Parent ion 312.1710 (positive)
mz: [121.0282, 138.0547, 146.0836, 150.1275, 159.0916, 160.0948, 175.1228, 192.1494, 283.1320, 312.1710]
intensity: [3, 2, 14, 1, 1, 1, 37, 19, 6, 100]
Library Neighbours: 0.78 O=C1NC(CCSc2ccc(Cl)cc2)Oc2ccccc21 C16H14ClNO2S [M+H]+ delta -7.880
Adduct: [M+H]+
Formula: C18H21N3O2
Precursor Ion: C18H22N3O2+
Fragments: 283.1320 C16H17N3O2+, 192.1494 C11H18N3+, 175.1228 C11H15N2+, 146.0836 C9H10N2+, 121.0282 C7H5O2+
Class: Benzene and substituted derivatives / Benzoic acids and derivatives
Smiles: CCN(CC)c1ccc(C=NNC(=O)c2ccc(O)cc2)cc1
Instrument: Orbitrap ID-X
Collision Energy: NCE 20%
